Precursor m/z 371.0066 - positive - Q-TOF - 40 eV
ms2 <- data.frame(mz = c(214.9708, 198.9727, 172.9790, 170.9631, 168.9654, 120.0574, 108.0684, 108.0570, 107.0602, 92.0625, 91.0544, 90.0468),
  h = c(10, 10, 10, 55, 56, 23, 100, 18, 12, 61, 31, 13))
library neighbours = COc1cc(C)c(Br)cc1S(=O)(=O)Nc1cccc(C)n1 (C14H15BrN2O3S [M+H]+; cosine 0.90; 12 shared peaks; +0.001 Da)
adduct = [M+H]+
formula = C14H15BrN2O3S
groups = methoxy, sulfonamide, benzene ring, pyridine, aryl bromide
smiles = COc1cc(C)c(Br)cc1S(=O)(=O)Nc1ncccc1C
